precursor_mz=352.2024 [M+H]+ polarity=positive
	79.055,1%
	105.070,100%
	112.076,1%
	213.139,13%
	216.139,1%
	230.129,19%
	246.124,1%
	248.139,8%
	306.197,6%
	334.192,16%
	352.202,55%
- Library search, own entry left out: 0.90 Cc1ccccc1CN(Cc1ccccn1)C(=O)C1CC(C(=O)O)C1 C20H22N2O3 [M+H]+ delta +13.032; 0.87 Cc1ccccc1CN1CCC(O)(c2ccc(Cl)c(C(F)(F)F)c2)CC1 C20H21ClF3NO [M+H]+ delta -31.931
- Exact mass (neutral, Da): 351.1947
- What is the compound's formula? C21H25N3O2
- Loss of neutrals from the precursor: H2O (water) to 334.192
- Calculate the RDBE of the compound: 11
- SMILES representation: Cc1ccccc1CN(Cc1ccccn1)C(=O)C1CCCCC(=O)N1
- Which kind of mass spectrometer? Bruker timsTOF Pro 2
- Collision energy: 20 eV
- Collision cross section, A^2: 185.7
